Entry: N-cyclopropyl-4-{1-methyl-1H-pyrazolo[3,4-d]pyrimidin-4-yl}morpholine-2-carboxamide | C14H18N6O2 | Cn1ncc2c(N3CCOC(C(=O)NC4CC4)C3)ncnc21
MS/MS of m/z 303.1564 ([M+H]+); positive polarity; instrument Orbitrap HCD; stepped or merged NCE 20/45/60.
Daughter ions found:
303.1567   100.0 <C14H19N6O2+>; 218.1038   75.3 <C10H12N5O+>; 176.0931   34.0 <C8H10N5+>; 162.0774   18.9 <C7H8N5+>; 174.0776   11.0 <C8H8N5+>; 190.0724   8.7 <C8H8N5O+>; 190.1087   8.3 <C9H12N5+>; 246.0989   5.2 <C11H12N5O2+>; 68.0494   5.1 <C4H6N+>; 149.0821   4.6; 44.0495   4.0 <C2H6N+>; 133.0509   3.8 <C6H5N4+>
